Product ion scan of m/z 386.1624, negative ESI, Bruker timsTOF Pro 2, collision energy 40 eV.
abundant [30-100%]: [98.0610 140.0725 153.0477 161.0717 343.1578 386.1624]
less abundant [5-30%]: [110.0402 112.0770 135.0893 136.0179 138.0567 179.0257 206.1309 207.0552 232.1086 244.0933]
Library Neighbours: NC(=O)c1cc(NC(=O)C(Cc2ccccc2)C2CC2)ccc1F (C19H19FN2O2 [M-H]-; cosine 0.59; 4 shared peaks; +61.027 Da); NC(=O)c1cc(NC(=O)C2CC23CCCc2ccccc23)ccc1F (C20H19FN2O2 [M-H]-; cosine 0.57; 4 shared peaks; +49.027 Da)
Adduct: [M-H]-
Candidate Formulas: C16H26ClF4N3O (-1.0 ppm), C19H22FN5O3 (-2.6 ppm), C18H30Cl2F3N (-2.7 ppm); 80 CHNOPSFCl formulas within 10 ppm
Formula: C19H22FN5O3
Fragments: 343.1578 C18H20FN4O2-, 153.0477 C7H6FN2O-, 98.0610 C5H8NO-
Smiles: CCN1C(=O)CCC(C(=O)Nc2ccc(F)c(C(N)=O)c2)C1c1cnn(C)c1
